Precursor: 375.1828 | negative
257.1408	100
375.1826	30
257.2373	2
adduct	[M-H]-
formula	C22H24N4O2
precursor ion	C22H23N4O2-
smiles	CC(NC(=O)C1CCCN1C(=O)Cc1ccccc1)c1nc2ccccc2[nH]1
instrument	Bruker timsTOF Pro 2
collision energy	20 eV
ccs	194.6
